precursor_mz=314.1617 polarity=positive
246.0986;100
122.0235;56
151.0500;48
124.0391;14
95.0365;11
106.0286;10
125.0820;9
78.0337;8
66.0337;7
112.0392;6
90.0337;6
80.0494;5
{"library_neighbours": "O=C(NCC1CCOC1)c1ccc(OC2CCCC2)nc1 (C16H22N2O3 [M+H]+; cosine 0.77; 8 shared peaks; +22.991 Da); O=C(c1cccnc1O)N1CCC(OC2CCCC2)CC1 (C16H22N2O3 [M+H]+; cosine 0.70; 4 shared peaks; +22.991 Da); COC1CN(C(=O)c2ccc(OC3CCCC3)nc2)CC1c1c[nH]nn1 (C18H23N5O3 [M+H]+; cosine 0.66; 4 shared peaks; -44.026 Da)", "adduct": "[M+H]+", "candidate_formulas": "C13H28FNO2S2 (-0.4 ppm), C16H19N5O2 (+1.8 ppm), C13H23ClF3N3 (+3.7 ppm); 13 CHNOPSFCl formulas within 5 ppm", "formula": "C16H19N5O2", "smiles": "O(c1ccc(C(=O)N2CC(n3nccn3)C2)cn1)C1CCCC1", "instrument": "Orbitrap ID-X, MSn scans merged into one pseudo-MS2", "collision_energy": "merged NCE 15/20/40/60"}
